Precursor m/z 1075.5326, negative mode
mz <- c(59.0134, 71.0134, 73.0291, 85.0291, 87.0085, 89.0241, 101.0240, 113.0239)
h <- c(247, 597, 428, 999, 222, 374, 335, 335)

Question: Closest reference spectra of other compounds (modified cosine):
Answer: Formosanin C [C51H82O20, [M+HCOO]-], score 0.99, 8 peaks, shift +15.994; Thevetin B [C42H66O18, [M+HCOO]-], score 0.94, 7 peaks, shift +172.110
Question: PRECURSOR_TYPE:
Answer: [M+HCOO]-
Question: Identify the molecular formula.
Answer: C51H82O21
Question: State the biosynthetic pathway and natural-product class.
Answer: Terpenoids; Steroids
Question: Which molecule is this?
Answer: Chonglou Saponin VII
Question: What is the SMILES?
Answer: CC1CCC2(OC1)OC1CC3C4CC=C5CC(OC6OC(CO)C(OC7OC(C)C(OC8OC(C)C(O)C(O)C8O)C(O)C7O)C(O)C6OC6OC(C)C(O)C(O)C6O)CCC5(C)C4CCC3(C)C1(O)C2C
Question: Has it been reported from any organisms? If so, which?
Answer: Paris polyphylla, Trachycarpus wagnerianus, among others
Question: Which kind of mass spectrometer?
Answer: Orbitrap ID-X
Question: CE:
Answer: 60% (normalized)
